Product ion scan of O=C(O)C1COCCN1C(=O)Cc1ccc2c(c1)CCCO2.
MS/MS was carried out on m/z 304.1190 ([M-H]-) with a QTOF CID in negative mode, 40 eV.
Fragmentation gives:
130.051  999 [C5H8NO3-]
145.029  365 [C9H5O2-]
173.061  138 [C11H9O2-]
119.050  52 [C8H7O-]
147.081  34 [C10H11O-]
CCS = 176.6
